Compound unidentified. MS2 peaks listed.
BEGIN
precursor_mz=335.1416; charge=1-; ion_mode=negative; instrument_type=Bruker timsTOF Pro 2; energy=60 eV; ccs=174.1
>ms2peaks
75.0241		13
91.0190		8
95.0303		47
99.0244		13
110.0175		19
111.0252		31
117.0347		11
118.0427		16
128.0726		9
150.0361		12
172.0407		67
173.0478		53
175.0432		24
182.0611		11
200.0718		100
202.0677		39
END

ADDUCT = [M-H]-
FORMULA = C17H21FN2O4
SMILES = O=C(C1CCCCN1C(=O)c1c(O)cccc1F)N1CCOCC1
NAME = 3-fluoro-2-[2-(morpholine-4-carbonyl)piperidine-1-carbonyl]phenol
